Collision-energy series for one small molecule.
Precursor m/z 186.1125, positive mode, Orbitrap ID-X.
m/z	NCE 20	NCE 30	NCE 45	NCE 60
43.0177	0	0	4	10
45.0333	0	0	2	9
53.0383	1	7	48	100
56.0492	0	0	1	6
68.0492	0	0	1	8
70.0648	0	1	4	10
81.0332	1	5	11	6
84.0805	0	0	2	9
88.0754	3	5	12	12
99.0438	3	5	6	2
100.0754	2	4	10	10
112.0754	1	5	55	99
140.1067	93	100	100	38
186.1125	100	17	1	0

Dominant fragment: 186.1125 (C9H16NO3+) at low energy, 53.0383 (C4H5+) at high energy.
1. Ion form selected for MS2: [M+H]+
2. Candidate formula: C9H15NO3
3. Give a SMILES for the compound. O=C(O)C1(N2CCOCC2)CCC1
